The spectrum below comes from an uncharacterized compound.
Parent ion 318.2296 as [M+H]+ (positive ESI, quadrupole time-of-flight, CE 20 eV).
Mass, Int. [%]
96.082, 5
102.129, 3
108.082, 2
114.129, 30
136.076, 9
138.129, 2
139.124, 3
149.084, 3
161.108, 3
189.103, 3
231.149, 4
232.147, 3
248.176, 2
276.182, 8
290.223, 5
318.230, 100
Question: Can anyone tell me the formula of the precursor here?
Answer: C17H28N5O+
Question: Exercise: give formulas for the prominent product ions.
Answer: 276.182 C14H22N5O+, 136.076 C8H10NO+, 114.129 C7H16N+, 96.082 C6H10N+
Question: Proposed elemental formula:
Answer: C17H27N5O
Question: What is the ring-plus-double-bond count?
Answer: 7
Question: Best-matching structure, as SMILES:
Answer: CC(C)N(Cc1cn(Cc2noc3c2CCCC3)nn1)C(C)C
